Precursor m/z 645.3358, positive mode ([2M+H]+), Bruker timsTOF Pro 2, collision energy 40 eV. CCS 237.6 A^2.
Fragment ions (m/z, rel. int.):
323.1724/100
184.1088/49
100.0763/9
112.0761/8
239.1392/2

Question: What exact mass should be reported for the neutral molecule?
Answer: 322.1641
Question: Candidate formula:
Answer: C15H22N4O4
Question: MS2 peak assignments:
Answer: 184.1088 C8H14N3O2+, 112.0761 C6H10NO+, 100.0763 C5H10NO+
Question: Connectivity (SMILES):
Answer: COC1CC(c2nc(C)no2)N(C(=O)C2CC(C)CC(=O)N2)C1
